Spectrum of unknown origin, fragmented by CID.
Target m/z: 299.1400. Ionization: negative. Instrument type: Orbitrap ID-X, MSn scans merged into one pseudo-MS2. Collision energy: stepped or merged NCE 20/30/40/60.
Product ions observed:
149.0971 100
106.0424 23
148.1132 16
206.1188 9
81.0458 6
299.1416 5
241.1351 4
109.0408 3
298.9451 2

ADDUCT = [M-H]-
FORMULA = C17H20N2O3
NAME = 2-(4-butylphenoxy)-N'-(2-furylmethylene)acetohydrazide
SMILES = CCCCc1ccc(OCC(=O)NN=Cc2ccco2)cc1
